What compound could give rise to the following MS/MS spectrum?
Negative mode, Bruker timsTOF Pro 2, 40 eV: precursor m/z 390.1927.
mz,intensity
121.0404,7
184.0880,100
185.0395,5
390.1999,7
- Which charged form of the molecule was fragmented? [M-H]-
- Fragment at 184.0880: C11H10N3-
- Formula: C22H25N5O2
- Double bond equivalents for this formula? 13
- Structural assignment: n1ccn(CC)c1C1OCCCC1C(=O)Nc1cc(C)nc(-c2ccccc2)n1
